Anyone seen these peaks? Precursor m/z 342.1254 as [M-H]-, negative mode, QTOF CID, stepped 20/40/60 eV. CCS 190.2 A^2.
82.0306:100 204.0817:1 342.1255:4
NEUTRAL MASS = 343.1321
FORMULA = C21H17N3O2
PRECURSOR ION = C21H16N3O2-
FRAGMENTS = 82.0306 C4H4NO-
SMILES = Cc1cc(CNC(=O)c2cc(-c3ccccc3)nc3ccccc23)no1
